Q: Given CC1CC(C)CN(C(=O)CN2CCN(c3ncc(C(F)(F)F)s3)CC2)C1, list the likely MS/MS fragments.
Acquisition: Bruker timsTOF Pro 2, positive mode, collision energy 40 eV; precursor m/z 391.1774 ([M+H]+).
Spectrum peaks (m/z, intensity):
BIG PEAKS (> 30 %): [195.0201 250.0628]
MID-SIZE PEAKS (5–30 %): [82.0657 221.0358]
SMALL PEAKS (≤ 5 %): [80.0500 207.0204]
Ion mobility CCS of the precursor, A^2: 198.1
